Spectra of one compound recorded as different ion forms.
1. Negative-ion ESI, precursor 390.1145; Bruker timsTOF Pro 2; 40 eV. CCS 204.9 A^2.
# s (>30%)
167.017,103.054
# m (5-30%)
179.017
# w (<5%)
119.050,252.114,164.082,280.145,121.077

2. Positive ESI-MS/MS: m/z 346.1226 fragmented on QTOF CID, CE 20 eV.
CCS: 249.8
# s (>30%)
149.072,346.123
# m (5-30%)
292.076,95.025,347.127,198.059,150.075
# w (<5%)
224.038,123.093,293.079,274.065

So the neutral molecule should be 345.1163 from 390.1145 as [M+HCOO]-, 345.1153 from 346.1226 as [M+H]+.
{"formula": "C17H19N3O3S", "fragments": "from the [M+H]+ precursor, 292.076 C13H14N3O3S+, 198.059 C9H12NO2S+, 149.072 C8H9N2O+, 95.025 C4H3N2O+", "smiles": "O=C(NCC1CS(=O)(=O)c2ccccc21)c1cnn(C2CCC2)c1"}
